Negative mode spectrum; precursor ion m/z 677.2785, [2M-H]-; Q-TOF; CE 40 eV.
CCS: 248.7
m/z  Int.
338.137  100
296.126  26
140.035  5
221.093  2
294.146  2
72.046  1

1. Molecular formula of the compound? C15H21N3O6
2. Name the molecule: 2-(N-{[4-(3,5-dimethyl-1,2-oxazole-4-carbonyl)morpholin-2-yl]methyl}acetamido)acetic acid
3. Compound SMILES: CC(=O)N(CC(=O)O)CC1CN(C(=O)c2c(C)noc2C)CCO1
